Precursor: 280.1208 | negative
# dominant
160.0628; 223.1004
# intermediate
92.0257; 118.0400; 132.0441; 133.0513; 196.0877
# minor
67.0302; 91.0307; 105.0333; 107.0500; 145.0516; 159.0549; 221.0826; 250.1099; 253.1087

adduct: [M-H]-
candidate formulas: C12H24FNOS2 (-0.9 ppm), C15H15N5O (+1.5 ppm), C15H23NS2 (+3.1 ppm), C11H21ClFN3O2 (-9.1 ppm), C9H20ClN5O3 (+9.3 ppm); 18 CHNOPSFCl formulas within 10 ppm
formula: C15H15N5O
fragments: 196.0877 C12H10N3-; 160.0628 C7H6N5-; 145.0516 C7H5N4-; 92.0257 C4H2N3-; 67.0302 C3H3N2-
smiles: OCc1cccc(CNc2cncc(-n3cccn3)n2)c1
instrument: Bruker timsTOF Pro 2
collision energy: 40 eV
ccs: 169.9
